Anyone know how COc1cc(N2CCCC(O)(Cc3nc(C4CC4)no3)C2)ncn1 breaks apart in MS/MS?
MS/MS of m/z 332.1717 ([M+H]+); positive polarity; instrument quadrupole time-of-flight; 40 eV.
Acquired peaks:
strong (>30%): 208.1084 [C10H14N3O2+]
medium (5-30%): 138.0669 [C6H8N3O+] 204.1138 [C11H14N3O+]
weak (<5%): 149.0718 [C8H9N2O+] 193.0855 204.0778 [C10H10N3O2+] 219.1249 232.1091
CCS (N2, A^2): 176.2
